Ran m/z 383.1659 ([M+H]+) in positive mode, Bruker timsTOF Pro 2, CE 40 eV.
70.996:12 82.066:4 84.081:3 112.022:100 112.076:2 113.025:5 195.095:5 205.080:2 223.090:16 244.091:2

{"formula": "C19H22N6OS", "fragments": "223.090 C11H15N2OS+; 195.095 C10H15N2S+; 112.022 C5H6NS+; 82.066 C5H8N+", "groups": "amide; tertiary amine; benzene ring; piperidine; thiazole", "smiles": "Cc1nc(CN2CCC(C(=O)Nc3cccc(-n4ccnn4)c3)CC2)cs1"}
